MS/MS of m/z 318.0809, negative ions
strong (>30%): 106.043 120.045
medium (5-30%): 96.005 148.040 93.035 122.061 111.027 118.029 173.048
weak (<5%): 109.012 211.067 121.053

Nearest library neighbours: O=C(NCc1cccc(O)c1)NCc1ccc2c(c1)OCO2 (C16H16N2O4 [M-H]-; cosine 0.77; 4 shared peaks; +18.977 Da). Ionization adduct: [M-H]-. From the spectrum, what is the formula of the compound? C16H17NO4S. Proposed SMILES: CC(C(=O)NCc1cccc(OCC(=O)O)c1)c1cccs1. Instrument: Bruker timsTOF Pro 2. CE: 60 eV. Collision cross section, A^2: 172.4.
